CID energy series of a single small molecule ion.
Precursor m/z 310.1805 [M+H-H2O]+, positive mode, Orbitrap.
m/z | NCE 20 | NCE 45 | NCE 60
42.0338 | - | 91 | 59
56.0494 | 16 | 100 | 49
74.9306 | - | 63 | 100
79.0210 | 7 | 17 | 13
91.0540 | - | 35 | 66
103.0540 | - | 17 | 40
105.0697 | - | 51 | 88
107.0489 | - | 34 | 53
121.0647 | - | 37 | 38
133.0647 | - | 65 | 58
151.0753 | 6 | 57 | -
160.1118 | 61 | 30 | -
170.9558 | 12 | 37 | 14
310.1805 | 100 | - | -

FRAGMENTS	160.1118 C11H14N+; 151.0753 C9H11O2+; 133.0647 C9H9O+; 121.0647 C8H9O+; 107.0489 C7H7O+; 105.0697 C8H9+; 103.0540 C8H7+; 91.0540 C7H7+
FORMULA	C20H25NO3
SMILES	CC(C(O)c1ccc(O)cc1)N1CCC(O)(c2ccccc2)CC1
NAME	Traxoprodil
